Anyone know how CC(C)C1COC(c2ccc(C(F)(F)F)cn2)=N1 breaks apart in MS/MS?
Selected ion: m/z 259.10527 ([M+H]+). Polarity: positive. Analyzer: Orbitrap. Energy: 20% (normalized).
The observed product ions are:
big peaks, >30%: [259.10518]
mid-size peaks, 5-30%: [69.06967 173.03211]
small peaks, <5%: [45.03344 191.04260 203.04271]
